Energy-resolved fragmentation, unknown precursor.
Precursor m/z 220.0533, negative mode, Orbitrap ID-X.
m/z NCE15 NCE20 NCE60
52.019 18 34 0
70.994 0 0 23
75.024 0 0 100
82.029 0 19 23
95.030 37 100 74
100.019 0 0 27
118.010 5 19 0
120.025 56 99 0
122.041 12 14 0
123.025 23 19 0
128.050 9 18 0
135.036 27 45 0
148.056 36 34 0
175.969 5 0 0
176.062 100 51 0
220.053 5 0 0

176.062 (C9H7FN3-) is most intense at low collision energy but is overtaken by 75.024 (C6H3-) at high collision energy.
1. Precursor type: [M-H]-
2. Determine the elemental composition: C10H8FN3O2
3. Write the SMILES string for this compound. O=C(O)c1cn(Cc2cccc(F)c2)nn1
4. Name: 1-(3-fluorobenzyl)-1H-1,2,3-triazole-4-carboxylic acid
